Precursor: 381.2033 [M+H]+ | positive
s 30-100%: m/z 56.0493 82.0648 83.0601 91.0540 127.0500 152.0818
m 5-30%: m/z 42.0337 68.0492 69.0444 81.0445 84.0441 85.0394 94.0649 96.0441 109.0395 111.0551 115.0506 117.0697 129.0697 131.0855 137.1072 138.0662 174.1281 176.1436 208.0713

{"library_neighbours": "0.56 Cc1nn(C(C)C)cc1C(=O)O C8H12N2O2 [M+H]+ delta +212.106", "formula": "C20H24N6O2", "precursor_ion": "C20H25N6O2+", "rdbe": "12", "smiles": "Cc1nnc(Cn2nnc(C(=O)N3CCC(Cc4ccccc4)CC3)c2C)o1", "instrument": "Orbitrap ID-X", "collision_energy": "60% (normalized)"}
